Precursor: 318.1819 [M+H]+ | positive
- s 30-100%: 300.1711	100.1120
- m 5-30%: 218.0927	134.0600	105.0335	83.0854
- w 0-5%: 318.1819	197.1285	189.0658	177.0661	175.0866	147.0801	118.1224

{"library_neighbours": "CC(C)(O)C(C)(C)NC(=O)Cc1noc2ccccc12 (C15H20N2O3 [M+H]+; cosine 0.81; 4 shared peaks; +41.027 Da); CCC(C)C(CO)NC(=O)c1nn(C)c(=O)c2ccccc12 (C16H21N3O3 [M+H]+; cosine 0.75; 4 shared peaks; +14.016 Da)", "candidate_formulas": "C17H23N3O3 (+2.2 ppm), C15H28NO4P (-3.1 ppm), C16H28ClNO3 (-3.6 ppm); 12 CHNOPSFCl formulas within 5 ppm", "formula": "C17H23N3O3", "fragments": "300.1711 C17H22N3O2+; 218.0927 C11H12N3O2+; 100.1120 C6H14N+", "neutral_losses": "H2O (water) to 300.1711", "rdbe": "8", "smiles": "Cc1noc(-c2ccccc2)c1NC(=O)NC(C)(C)C(C)(C)O", "name": "3-(3-hydroxy-2,3-dimethylbutan-2-yl)-1-(3-methyl-5-phenyl-1,2-oxazol-4-yl)urea", "instrument": "Orbitrap ID-X", "collision_energy": "20% (normalized)"}
